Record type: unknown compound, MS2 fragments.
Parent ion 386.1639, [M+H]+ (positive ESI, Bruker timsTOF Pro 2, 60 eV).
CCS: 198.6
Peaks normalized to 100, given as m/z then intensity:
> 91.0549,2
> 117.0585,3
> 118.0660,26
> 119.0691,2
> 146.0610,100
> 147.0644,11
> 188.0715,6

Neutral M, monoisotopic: 385.1557. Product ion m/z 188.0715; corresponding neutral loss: C10H15ClN2. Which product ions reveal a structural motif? 91.0549 = benzyl/tropylium. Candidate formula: C21H24ClN3O2. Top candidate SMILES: CC(=O)N1CCc2cc(C(=O)NCC(c3ccccc3Cl)N(C)C)ccc21.
